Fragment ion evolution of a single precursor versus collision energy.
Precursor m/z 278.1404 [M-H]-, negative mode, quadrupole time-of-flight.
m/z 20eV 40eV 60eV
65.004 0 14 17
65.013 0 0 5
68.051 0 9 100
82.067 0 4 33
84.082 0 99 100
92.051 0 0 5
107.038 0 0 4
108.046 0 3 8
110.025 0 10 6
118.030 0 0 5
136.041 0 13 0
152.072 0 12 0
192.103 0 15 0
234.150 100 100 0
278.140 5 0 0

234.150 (C14H20NO2-) dominates at low energy and 68.051 (C4H6N-) at high energy.
Fragments: 234.150 C14H20NO2-, 192.103 C11H14NO2-, 152.072 C8H10NO2-, 136.041 C7H6NO2-, 84.082 C5H10N-, 82.067 C5H8N-, 68.051 C4H6N-, 65.004 C4HO-
Formula: C15H21NO4
Name: 5-[(3,3-dimethylcyclobutyl)(propan-2-yl)carbamoyl]furan-3-carboxylic acid
Smiles: CC(C)N(C(=O)c1cc(C(=O)O)co1)C1CC(C)(C)C1
